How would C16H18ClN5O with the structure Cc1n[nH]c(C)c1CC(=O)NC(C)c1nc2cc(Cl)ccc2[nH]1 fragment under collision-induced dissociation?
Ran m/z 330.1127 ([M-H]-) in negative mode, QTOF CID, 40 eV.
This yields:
**Intense, 30-100%** 194.049
**Moderate, 5-30%** 151.007,177.023,178.030
CCS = 181.1
